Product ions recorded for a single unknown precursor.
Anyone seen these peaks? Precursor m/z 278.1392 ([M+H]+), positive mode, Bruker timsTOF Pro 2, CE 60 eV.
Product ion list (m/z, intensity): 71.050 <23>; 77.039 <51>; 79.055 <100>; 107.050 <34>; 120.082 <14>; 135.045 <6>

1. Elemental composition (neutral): C15H19NO4
2. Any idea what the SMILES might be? CN(C(=O)CC1CCCO1)C(C(=O)O)c1ccccc1
